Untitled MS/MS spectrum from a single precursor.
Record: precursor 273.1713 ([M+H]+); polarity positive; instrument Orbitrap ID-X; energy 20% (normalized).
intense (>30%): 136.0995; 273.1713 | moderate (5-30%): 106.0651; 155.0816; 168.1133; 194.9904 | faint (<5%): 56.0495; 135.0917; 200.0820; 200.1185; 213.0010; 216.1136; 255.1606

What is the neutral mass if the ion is [M+H]+? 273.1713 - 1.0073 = 272.1640 Da.
5 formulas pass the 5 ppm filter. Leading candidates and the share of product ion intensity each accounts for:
C7H22ClFN8 +0.1 ppm, 50%
C15H20N4O +1.1 ppm, 71%
C15H28S2 +2.9 ppm, 0%
C12H21FN4O2 -3.1 ppm, 71%
C13H25N2O2P -4.9 ppm, 63%
Rather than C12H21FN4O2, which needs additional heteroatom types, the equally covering C15H20N4O is selected (+1.1 ppm, RDBE 8).
Observed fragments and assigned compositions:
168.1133 C8H14N3O+, loss of C7H7N
136.0995 C8H12N2+, loss of C7H9N2O
135.0917 C8H11N2+, loss of C7H10N2O
106.0651 C7H8N+, loss of C8H13N3O
Substructure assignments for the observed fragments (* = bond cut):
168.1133 *N(C)C(=O)c1ccn(C(C)C)n1
136.0995 *N(C)C(C)c1ccncc1
135.0917 *N(C)C(C)c1ccncc1
106.0651 *C(C)c1ccncc1
Conclusion: N-methyl-1-(propan-2-yl)-N-[1-(pyridin-4-yl)ethyl]-1H-pyrazole-3-carboxamide, C15H20N4O, CC(c1ccncc1)N(C)C(=O)c1ccn(C(C)C)n1.
